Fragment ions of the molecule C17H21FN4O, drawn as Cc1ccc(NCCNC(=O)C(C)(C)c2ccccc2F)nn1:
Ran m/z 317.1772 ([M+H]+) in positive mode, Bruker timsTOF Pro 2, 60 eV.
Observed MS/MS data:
**low abundance (up to 5%)** 83.030, 115.055, 192.083
**less abundant (5 to 30%)** 110.072, 136.088, 137.077
**abundant (over 30%)** 109.046
CCS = 178.1
